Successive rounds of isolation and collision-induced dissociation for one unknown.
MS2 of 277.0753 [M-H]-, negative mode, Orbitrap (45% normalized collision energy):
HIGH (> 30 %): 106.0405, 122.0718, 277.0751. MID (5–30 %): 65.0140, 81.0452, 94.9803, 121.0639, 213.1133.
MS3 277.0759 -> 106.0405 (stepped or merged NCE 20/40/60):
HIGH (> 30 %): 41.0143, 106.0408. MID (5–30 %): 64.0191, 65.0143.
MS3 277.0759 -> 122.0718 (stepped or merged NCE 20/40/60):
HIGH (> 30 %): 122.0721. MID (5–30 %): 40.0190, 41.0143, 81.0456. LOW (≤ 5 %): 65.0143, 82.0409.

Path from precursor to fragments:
C12H13N4O2S- -(C7H9NO2S)-> C5H4N3-
C12H13N4O2S- -(C6H5NO2S)-> C6H8N3-
- Which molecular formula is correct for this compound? C12H14N4O2S
- Can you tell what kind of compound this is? Benzenesulfonamides
- Proposed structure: Cc1cc(NS(=O)(=O)c2ccc(N)cc2)nc(C)n1
- Annotated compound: Sulfisomidine
